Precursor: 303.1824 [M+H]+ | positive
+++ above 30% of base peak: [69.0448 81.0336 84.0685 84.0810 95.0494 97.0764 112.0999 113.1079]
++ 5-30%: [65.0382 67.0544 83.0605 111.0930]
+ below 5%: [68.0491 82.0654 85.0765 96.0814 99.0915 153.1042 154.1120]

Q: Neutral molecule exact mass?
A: 302.1743
Q: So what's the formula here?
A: C16H22N4O2
Q: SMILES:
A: CCN1CCN(C(=O)CCc2ccoc2)CC1c1ncc[nH]1
Q: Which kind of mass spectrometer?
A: Bruker timsTOF Pro 2
Q: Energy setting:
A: 60 eV
Q: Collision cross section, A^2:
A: 163.9
